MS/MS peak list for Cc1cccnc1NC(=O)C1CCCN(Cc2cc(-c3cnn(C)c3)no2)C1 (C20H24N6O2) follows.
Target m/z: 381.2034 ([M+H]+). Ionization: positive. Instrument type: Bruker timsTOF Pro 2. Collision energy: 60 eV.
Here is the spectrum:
+++ [30-100%]: [134.0719 124.0767 92.0503 109.0766 96.0816 108.0562 121.0774]
++ [5-30%]: [175.0875 94.0658 162.0669 109.0409 147.0922]
